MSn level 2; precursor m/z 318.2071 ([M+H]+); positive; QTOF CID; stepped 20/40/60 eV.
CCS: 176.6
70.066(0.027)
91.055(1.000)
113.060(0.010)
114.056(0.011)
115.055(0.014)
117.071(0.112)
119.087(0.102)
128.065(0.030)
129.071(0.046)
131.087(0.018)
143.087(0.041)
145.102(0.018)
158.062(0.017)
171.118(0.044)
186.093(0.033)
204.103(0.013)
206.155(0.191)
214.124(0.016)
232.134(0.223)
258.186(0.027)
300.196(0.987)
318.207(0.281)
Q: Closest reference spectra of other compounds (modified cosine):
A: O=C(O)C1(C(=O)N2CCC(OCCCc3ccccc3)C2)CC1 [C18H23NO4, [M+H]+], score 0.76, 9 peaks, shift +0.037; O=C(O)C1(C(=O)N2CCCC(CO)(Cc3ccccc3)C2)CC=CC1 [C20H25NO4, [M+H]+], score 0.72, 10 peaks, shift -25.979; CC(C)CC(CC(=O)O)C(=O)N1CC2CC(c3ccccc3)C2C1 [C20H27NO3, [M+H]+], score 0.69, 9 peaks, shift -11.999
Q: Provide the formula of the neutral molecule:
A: C19H27NO3
Q: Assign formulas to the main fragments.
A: 300.196 C19H26NO2+; 232.134 C14H18NO2+; 206.155 C13H20NO+; 171.118 C13H15+; 129.071 C10H9+; 119.087 C9H11+; 117.071 C9H9+; 91.055 C7H7+
Q: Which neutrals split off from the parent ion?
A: H2O (water) to 300.196
Q: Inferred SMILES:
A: O=C(CC1(CO)CC1)N1CCC(OCCCc2ccccc2)C1
Q: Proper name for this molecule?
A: 2-[1-(hydroxymethyl)cyclopropyl]-1-[3-(3-phenylpropoxy)pyrrolidin-1-yl]ethan-1-one
